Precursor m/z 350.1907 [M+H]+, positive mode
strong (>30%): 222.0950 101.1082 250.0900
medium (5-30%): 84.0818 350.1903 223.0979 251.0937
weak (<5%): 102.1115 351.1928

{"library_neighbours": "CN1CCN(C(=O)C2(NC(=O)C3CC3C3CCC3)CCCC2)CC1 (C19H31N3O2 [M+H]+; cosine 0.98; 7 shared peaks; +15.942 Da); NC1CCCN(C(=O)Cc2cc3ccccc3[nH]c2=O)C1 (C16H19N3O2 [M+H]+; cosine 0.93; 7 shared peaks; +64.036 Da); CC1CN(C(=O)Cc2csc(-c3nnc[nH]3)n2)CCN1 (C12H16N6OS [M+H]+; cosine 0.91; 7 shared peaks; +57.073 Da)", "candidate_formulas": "C18H24F5N (+1.5 ppm), C18H27N3O2S (+2.9 ppm), C13H27F4N3OS (+6.7 ppm), C15H29Cl2N5 (+9.8 ppm); 38 CHNOPSFCl formulas within 10 ppm", "formula": "C18H27N3O2S", "smiles": "CN1CCN(C(=O)C2(NC(=O)CCc3ccsc3)CCCC2)CC1", "instrument": "Bruker timsTOF Pro 2", "collision_energy": "20 eV", "ccs": "177.0"}
